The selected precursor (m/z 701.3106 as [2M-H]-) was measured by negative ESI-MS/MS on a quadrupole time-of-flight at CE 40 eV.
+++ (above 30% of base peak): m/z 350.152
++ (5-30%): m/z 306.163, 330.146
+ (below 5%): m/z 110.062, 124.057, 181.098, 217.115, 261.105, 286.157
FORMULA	C17H22FN3O4
PRECURSOR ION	C34H43F2N6O8-
FRAGMENTS	350.152 C17H21FN3O4-, 330.146 C17H20N3O4-, 124.057 C7H7FN-
SMILES	CN(C)C(=O)N1CCC(C(=O)Nc2cc(C(=O)O)c(C)cc2F)CC1
